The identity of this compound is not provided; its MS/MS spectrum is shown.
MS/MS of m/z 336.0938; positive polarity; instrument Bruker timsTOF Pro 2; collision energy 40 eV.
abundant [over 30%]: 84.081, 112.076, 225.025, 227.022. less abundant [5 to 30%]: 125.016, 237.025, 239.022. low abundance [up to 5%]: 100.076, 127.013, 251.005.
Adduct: [M+H]+
Neutral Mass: 335.0859
Formula: C16H18ClN3OS
Groups: amide; secondary amine; benzene ring; piperidine; thiazole; aryl chloride
Name: N-{5-[(3-chlorophenyl)methyl]-1,3-thiazol-2-yl}piperidine-3-carboxamide
Smiles: O=C(Nc1ncc(Cc2cccc(Cl)c2)s1)C1CCCNC1
